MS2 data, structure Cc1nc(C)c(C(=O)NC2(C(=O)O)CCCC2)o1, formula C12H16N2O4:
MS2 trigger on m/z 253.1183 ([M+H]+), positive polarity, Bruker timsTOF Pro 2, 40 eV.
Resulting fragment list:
82.029:4 84.082:70 96.046:28 98.061:100 120.082:9 124.040:83 137.108:3 141.067:68 165.104:5 179.120:3 207.114:87 253.120:3
Ion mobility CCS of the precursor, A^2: 163.1
